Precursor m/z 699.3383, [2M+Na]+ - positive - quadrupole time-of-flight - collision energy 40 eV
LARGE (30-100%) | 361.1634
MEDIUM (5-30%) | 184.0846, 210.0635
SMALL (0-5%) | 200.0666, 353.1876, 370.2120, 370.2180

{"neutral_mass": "338.1743", "precursor_ion": "C38H44N8NaO4+", "fragments": "361.1634 C19H22N4NaO2+; 210.0635 C10H9N3NaO+; 184.0846 C9H11N3Na+", "formula": "C19H22N4O2", "rdbe": "11", "groups": "methoxy, urea, benzene ring, pyridine, imidazole", "smiles": "COCc1ccccc1CNC(=O)NCCc1cn2ccccc2n1", "name": "3-(2-{imidazo[1,2-a]pyridin-2-yl}ethyl)-1-{[2-(methoxymethyl)phenyl]methyl}urea"}
